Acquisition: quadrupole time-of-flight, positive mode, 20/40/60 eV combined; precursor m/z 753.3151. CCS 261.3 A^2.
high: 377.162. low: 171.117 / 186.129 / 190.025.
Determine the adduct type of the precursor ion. [2M+H]+. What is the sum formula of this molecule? C21H20N4O3. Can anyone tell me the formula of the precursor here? C42H41N8O6+. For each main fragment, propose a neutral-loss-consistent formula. 377.162 C21H21N4O3+, 190.025 C8H4N3O3+, 186.129 C13H16N+. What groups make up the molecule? amide, benzene ring, pyridine, piperidine, pyrrolidine, pyrimidine. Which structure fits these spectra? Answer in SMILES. C1(c2ccccc2)CC2CCC(C1)N2C(=O)c1cnc2[nH]c(=O)[nH]c(=O)c2c1.
